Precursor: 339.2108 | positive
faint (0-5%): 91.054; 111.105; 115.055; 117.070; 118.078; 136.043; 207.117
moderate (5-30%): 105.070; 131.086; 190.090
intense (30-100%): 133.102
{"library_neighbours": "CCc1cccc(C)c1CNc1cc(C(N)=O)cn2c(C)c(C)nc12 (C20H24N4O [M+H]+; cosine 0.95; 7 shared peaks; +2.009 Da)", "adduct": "[M+H]+", "formula": "C18H30N2O2S", "fragments": "190.090 C8H16NO2S+, 136.043 C4H10NO2S+, 133.102 C10H13+, 131.086 C10H11+, 105.070 C8H9+", "smiles": "Cc1ccc(C(C)NC2CCN(CCS(C)(=O)=O)CC2)c(C)c1", "instrument": "Bruker timsTOF Pro 2", "collision_energy": "40 eV", "ccs": "178.8"}
